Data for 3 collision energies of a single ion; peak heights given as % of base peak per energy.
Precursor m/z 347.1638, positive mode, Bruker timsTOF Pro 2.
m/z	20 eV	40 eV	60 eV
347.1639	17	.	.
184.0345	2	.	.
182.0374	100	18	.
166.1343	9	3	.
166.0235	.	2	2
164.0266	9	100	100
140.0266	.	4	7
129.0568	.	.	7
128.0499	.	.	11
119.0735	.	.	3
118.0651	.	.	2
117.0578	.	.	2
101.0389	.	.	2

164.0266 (C9H7ClN+) becomes the base peak at high energy, while 182.0374 (C9H9ClNO+) holds that role at low energy.
What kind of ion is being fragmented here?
[M+H]+
Which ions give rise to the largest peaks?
182.0374 C9H9ClNO+, 164.0266 C9H7ClN+, 128.0499 C9H6N+
What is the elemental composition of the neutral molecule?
C18H23ClN4O
Canonical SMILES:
CCNc1ccc(Cl)cc1C(=O)N1CCC(c2ccnn2C)CC1
